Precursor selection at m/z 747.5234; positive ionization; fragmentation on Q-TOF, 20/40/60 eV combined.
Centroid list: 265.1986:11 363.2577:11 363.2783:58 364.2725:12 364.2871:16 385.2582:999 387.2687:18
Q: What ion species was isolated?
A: [2M+Na]+
Q: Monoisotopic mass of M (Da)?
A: 362.2682
Q: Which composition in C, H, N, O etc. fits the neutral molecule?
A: C20H34N4O2
Q: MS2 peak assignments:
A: 385.2582 C20H34N4NaO2+
